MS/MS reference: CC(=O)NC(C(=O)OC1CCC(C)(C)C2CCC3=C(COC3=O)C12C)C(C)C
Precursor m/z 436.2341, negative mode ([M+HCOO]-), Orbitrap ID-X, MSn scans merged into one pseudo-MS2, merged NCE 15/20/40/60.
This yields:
[m/z: 41.0031, h: 6 / m/z: 41.9984, h: 2 / m/z: 44.9978, h: 100 / m/z: 68.0505, h: 5 / m/z: 112.0768, h: 17 / m/z: 140.0716, h: 37 / m/z: 436.2321, h: 7]
